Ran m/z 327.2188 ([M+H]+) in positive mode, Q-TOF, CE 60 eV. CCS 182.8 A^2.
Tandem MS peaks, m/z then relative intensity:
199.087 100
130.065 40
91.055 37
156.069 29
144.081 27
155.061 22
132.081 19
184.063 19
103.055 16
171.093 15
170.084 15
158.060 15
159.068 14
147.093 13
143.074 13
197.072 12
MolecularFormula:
C19H26N4O
Identify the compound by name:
1-ethyl-4-[5-methyl-1-(2-methylphenyl)-1H-pyrazole-4-carbonyl]-1,4-diazepane
Annotation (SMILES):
CCN1CCCN(C(=O)c2cnn(-c3ccccc3C)c2C)CC1
